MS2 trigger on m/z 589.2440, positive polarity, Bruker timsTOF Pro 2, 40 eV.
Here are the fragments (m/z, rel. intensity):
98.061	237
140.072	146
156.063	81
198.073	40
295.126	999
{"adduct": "[2M+H]+", "formula": "C15H16F2N2O2", "fragments": "98.061 C5H8NO+", "groups": "amide; lactam; benzene ring; aryl fluoride", "smiles": "O=C1CCCC(CC(=O)N2CCc3c(F)cc(F)cc32)N1"}
